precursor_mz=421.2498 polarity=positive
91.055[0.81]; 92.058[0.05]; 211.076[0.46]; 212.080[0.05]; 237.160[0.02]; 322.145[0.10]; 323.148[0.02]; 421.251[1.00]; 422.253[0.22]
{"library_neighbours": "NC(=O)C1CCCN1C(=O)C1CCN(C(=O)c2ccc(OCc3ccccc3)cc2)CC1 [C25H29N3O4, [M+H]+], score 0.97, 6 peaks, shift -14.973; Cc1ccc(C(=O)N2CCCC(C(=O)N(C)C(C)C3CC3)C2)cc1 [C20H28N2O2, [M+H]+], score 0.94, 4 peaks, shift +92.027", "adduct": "[M+H]+", "neutral_mass": "420.2413", "candidate_formulas": "C21H35F3N2OS (+0.7 ppm), C26H32N2O3 (+2.9 ppm), C23H33F5O (-6.3 ppm), C16H33ClF4N6 (+8.1 ppm), C14H29F5N8O (+9.7 ppm); 70 CHNOPSFCl formulas within 10 ppm", "formula": "C26H32N2O3", "rdbe": "12", "name": "1-{1-[4-(benzyloxy)benzoyl]piperidine-4-carbonyl}azepane", "smiles": "O=C(c1ccc(OCc2ccccc2)cc1)N1CCC(C(=O)N2CCCCCC2)CC1", "instrument": "Bruker timsTOF Pro 2", "collision_energy": "20/40/60 eV combined", "ccs": "212.7"}
